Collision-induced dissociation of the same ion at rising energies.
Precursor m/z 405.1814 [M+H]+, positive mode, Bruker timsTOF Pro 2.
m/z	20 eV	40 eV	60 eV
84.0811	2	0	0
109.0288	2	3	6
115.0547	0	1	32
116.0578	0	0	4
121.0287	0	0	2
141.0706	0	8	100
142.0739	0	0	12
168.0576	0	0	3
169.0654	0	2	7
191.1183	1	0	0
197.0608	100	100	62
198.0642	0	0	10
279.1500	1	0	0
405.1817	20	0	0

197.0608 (C13H9O2+) is most intense at low collision energy but is overtaken by 141.0706 (C11H9+) at high collision energy.
Question: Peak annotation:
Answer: 197.0608 C13H9O2+; 141.0706 C11H9+
Question: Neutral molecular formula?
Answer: C24H24N2O4
Question: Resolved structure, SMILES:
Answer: Cc1occc1C(=O)NC1CCN(C(=O)c2ccc(Oc3ccccc3)cc2)CC1
